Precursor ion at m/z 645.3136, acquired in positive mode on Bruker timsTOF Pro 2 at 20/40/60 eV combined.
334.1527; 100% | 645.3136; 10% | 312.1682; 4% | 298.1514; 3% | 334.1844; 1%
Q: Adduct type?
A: [2M+Na]+
Q: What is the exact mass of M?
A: 311.1634
Q: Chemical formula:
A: C18H21N3O2
Q: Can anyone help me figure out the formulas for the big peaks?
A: 334.1527 C18H21N3NaO2+
